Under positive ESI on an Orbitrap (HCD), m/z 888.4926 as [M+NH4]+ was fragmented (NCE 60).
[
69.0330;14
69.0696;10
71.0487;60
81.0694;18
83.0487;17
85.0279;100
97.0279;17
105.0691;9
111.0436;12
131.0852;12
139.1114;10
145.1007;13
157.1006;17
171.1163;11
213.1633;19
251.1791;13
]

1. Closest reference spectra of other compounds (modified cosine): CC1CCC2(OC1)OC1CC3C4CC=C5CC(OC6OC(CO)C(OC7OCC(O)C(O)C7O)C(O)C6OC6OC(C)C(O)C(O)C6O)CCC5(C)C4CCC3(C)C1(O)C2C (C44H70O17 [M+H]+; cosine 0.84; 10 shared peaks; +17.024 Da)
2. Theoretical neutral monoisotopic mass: 870.4613
3. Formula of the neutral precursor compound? C44H70O17
4. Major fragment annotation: 139.1114 C9H15O+, 111.0436 C6H7O2+, 97.0279 C5H5O2+, 85.0279 C4H5O2+, 83.0487 C5H7O+, 81.0694 C6H9+, 71.0487 C4H7O+, 69.0330 C4H5O+
5. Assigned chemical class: Steroids and steroid derivatives
6. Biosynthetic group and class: Terpenoids / Steroids / Spirostane steroids
7. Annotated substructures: alcohol, glycoside, steroid-type tetracycle
8. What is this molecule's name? PolyphyllinH
9. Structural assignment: OC1C(CO)OC(OC2C(CO)OC(OC3CCC4(C)C(=CCC5C4CCC4(C)C5CC5OC6(CCC(C)CO6)C(C)C54O)C3)C(OC3OC(C)C(O)C(O)C3O)C2O)C1O
10. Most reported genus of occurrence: Paris
